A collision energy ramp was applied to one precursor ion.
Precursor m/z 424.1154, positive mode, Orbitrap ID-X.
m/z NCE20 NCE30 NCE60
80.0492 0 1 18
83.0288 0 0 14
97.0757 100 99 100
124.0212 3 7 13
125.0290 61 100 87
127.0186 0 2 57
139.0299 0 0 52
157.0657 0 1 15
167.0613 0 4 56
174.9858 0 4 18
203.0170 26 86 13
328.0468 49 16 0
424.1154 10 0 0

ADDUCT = [M+H]+
FORMULA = C19H22FN3O3S2
SMILES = CCOc1ccc(S(=O)(=O)NCC(c2ccsc2)n2nc(C)cc2C)cc1F
